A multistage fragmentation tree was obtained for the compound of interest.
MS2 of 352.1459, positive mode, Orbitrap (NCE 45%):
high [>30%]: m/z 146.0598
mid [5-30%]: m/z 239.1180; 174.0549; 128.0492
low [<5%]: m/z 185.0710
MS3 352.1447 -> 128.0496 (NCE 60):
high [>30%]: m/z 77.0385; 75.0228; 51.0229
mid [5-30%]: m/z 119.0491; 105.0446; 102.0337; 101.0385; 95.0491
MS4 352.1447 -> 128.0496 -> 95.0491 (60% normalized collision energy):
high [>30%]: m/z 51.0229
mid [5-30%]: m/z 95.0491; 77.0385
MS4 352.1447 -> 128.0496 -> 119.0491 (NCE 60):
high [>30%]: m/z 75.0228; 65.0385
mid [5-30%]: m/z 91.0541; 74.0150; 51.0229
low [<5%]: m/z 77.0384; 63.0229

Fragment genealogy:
C20H19FN3O2+ -(C11H13FN2O2)-> C9H6N+
Adduct: [M+H]+
Formula: C20H18FN3O2
Smiles: O=C(c1ccc2ccccc2n1)N1CCC(COc2ccc(F)cn2)C1
